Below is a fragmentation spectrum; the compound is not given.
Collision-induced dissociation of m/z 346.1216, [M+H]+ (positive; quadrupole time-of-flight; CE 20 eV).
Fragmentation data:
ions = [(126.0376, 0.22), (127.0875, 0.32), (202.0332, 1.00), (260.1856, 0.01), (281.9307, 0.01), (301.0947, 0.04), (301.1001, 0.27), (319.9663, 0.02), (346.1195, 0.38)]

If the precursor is [M+H]+, then M = 346.1216 - 1.0073 = 345.1143 Da.
Q: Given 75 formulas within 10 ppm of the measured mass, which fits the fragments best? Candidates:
C17H19N3O3S -1.1 ppm, 95%
C11H18F3N3O6 -1.3 ppm, 95%
C9H21ClFN7O2S -2.0 ppm, 96%
C14H17F2N3O5 +2.0 ppm, 95%
C12H14F3N7O2 -5.2 ppm, 97%
C17H19N3O3S and C12H14F3N7O2 tie on the fragments. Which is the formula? C17H19N3O3S (-1.1 ppm, RDBE 10).
Explained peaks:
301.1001 C16H17N2O2S+, loss of formamide (or NH3 + CO) (CH3NO)
202.0332 C11H8NOS+, loss of C6H12N2O2
127.0875 C6H11N2O+, loss of C11H9NO2S
Output: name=3-hydroxy-1-[3-(2-methyl-1,3-thiazol-4-yl)benzoyl]piperidine-3-carboxamide; formula=C17H19N3O3S; smiles=C1(O)(C(N)=O)CCCN(C(=O)c2cccc(-c3csc(C)n3)c2)C1
